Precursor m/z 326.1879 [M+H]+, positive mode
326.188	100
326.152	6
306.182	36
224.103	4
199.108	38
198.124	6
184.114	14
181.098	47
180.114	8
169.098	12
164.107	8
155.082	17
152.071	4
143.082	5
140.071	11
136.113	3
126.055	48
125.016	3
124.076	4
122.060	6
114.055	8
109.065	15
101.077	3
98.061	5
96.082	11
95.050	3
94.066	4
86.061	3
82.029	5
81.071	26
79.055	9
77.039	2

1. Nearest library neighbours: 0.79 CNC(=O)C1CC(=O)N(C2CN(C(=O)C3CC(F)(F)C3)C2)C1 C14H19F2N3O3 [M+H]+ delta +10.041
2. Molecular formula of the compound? C16H24FN3O3
3. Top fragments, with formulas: 306.182 C16H24N3O3+; 184.114 C10H15FNO+; 181.098 C9H13N2O2+; 169.098 C8H13N2O2+; 140.071 C7H10NO2+; 126.055 C6H8NO2+; 96.082 C6H10N+; 81.071 C6H9+
4. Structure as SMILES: CNC(=O)C1CC(=O)N(C2CN(C(=O)C3(F)CCCCC3)C2)C1
5. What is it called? 1-[1-(1-fluorocyclohexanecarbonyl)azetidin-3-yl]-N-methyl-5-oxopyrrolidine-3-carboxamide
6. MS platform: Bruker timsTOF Pro 2
7. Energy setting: 20/40/60 eV combined
8. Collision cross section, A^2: 174.8
